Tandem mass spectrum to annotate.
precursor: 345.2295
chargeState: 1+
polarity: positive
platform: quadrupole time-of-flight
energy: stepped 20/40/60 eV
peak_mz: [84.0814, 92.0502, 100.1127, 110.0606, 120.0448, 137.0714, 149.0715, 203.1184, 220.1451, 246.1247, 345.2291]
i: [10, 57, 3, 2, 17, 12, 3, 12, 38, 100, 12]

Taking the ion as [M+H]+, the neutral mass is 345.2295 - 1.0073 = 344.2222 Da.
Q: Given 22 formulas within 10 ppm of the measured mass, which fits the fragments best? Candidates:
C12H28N10S +0.9 ppm, 67%
C10H30FN8O2P +2.6 ppm, 86%
C19H28N4O2 +2.9 ppm, 100%
C9H26F2N10O2 +4.1 ppm, 64%
C14H29ClN8 +5.4 ppm, 60%
Most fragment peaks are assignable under C19H28N4O2, so it is kept (+2.9 ppm, RDBE 8).
Explained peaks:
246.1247 C13H16N3O2+, loss of C6H13N
220.1451 C12H18N3O+, loss of C7H11NO
203.1184 C12H15N2O+, loss of C7H14N2O
149.0715 C8H9N2O+, loss of C11H20N2O
137.0714 C7H9N2O+, loss of C12H20N2O
120.0448 C7H6NO+, loss of C12H23N3O
92.0502 C6H6N+, loss of C13H23N3O2
84.0814 C5H10N+, loss of C14H19N3O2; tetrahydropyridinium (piperidine type)
Fragment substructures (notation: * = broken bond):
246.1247 *C(=O)NC1CCN(C(=O)c2cccc(C)n2)CC1
220.1451 *NC1CCN(C(=O)c2cccc(C)n2)CC1
203.1184 *C1CCN(C(=O)c2cccc(C)n2)CC1
137.0714 *N(*)C(=O)c1cccc(C)n1
Note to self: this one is Cc1cccc(C(=O)N2CCC(NC(=O)NC3CCCCC3)CC2)n1, C19H28N4O2.
